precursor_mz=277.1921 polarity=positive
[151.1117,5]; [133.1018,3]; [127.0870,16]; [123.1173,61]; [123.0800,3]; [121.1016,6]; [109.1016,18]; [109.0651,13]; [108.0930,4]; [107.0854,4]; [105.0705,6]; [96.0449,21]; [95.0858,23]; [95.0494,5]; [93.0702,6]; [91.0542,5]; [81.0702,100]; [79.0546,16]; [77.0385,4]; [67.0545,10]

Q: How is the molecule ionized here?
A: [M+H]+
Q: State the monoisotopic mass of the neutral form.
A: 276.1838
Q: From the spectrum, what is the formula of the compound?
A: C16H24N2O2
Q: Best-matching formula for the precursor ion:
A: C16H25N2O2+
Q: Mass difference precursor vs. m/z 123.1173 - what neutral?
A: C7H10N2O2
Q: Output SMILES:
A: CC(C)=CC1C(C(=O)N(C)Cc2cc(C)on2)C1(C)C
Q: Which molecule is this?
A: N,2,2-trimethyl-N-[(5-methyl-1,2-oxazol-3-yl)methyl]-3-(2-methylprop-1-en-1-yl)cyclopropane-1-carboxamide
Q: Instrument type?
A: Bruker timsTOF Pro 2
Q: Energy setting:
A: 40 eV
Q: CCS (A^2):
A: 164.6
